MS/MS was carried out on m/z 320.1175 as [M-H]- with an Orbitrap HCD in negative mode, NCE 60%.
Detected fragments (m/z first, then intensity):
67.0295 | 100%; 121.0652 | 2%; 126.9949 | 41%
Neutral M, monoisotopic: 321.1244. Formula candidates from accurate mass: C13H23NO6S (+0.5 ppm), C9H20ClN9S (-1.0 ppm), C16H20ClN3O2 (+1.2 ppm), C13H21ClFN3O3 (-2.4 ppm), C14H19N5O2S (-3.6 ppm); 22 CHNOPSFCl formulas within 5 ppm. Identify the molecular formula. C16H20ClN3O2. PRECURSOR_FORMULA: C16H19ClN3O2-. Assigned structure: CC(C)(Oc1ccc(Cl)cc1)C(=O)NCCCn1ccnc1.
